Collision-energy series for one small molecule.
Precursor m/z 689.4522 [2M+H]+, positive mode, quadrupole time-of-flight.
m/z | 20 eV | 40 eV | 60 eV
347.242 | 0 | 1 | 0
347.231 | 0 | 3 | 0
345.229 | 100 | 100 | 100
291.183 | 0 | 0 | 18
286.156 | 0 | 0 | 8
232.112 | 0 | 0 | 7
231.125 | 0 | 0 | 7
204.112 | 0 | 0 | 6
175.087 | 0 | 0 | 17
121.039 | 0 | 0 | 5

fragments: 345.229 C19H29N4O2+, 291.183 C15H23N4O2+, 175.087 C10H11N2O+
formula: C19H28N4O2
smiles: CC(C)NC(=O)C1CCCN(C(=O)c2ccnc(NC3CCC3)c2)C1
name: (3S)-1-[2-(cyclobutylamino)pyridine-4-carbonyl]-N-(propan-2-yl)piperidine-3-carboxamide
